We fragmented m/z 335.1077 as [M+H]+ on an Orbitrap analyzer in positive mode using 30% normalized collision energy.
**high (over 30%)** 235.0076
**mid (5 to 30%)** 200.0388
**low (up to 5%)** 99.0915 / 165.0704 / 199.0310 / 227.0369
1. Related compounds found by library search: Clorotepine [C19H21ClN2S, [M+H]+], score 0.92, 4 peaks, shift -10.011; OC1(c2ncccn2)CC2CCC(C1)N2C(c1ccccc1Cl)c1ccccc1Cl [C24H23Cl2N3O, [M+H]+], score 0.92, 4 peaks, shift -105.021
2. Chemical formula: C18H20Cl2N2
3. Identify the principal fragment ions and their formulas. 235.0076 C13H9Cl2+; 200.0388 C13H9Cl+; 199.0310 C13H8Cl+; 99.0915 C5H11N2+
4. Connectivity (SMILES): CN1CCN(C(c2cccc(Cl)c2)c2ccccc2Cl)CC1
